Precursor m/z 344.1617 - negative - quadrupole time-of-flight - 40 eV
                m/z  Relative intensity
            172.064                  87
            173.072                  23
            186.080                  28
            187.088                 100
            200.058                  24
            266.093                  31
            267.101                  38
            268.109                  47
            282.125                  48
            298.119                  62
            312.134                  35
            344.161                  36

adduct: [M-H]-
formula: C18H23N3O4
fragments: 312.134 C17H18N3O3-, 298.119 C16H16N3O3-, 282.125 C16H16N3O2-, 268.109 C15H14N3O2-, 266.093 C15H12N3O2-, 187.088 C11H11N2O-, 186.080 C11H10N2O-, 172.064 C10H8N2O-
neutral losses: CH4O (methanol) to 312.134
smiles: COc1cccc(-c2nc(C(=O)N3CC(OC)CC3CO)c(C)[nH]2)c1
